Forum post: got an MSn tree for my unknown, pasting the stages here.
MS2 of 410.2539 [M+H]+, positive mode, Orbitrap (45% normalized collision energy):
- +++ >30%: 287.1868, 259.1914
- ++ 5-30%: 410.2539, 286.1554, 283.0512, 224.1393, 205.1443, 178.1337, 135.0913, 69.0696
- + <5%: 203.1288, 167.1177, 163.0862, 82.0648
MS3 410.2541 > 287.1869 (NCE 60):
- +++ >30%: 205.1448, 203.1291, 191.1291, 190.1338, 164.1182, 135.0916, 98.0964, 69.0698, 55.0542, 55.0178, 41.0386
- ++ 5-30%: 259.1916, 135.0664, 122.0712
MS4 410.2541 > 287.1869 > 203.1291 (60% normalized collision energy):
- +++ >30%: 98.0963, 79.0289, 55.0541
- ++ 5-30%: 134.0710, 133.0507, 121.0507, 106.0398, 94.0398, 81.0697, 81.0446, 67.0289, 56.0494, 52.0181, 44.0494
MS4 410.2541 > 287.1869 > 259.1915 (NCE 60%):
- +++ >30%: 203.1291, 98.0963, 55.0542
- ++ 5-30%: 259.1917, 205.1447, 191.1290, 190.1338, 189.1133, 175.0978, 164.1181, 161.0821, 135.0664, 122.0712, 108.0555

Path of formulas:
C23H32N5O2+ -(C7H9NO)-> C16H23N4O+ -(C5H8O)-> C11H15N4+
C23H32N5O2+ -(C7H9NO)-> C16H23N4O+ -(CO)-> C15H23N4+
Write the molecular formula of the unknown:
C23H31N5O2
Identified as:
1-[2-(AZEPAN-1-YL)PYRIMIDIN-5-YL]-N-(2-METHOXYPHENYL)PIPERIDINE-4-CARBOXAMIDE
Tentative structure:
COc1ccccc1NC(=O)C1CCN(c2cnc(N3CCCCCC3)nc2)CC1
